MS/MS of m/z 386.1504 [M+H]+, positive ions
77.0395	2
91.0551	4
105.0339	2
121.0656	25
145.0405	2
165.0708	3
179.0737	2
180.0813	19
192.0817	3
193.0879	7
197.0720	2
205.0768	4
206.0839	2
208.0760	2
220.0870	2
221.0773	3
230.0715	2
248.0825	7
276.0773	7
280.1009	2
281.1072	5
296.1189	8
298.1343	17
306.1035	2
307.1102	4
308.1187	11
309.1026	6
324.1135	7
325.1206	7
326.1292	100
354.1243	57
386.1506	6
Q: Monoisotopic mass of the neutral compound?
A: 385.1426
Q: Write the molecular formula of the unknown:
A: C23H19N3O3
Q: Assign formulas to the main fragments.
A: 354.1243 C22H16N3O2+; 326.1292 C21H16N3O+; 308.1187 C21H14N3+; 180.0813 C13H10N+; 121.0656 C8H9O+
Q: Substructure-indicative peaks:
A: 91.0551 = benzyl/tropylium
Q: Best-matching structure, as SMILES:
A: COC(C(=O)Nc1ccccc1-c1nc2ccccc2[nH]c1=O)c1ccccc1
Q: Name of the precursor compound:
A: 2-methoxy-N-[2-(3-oxo-3,4-dihydroquinoxalin-2-yl)phenyl]-2-phenylacetamide
Q: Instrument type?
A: Bruker timsTOF Pro 2
Q: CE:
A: 20/40/60 eV combined
Q: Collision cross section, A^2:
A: 182.7
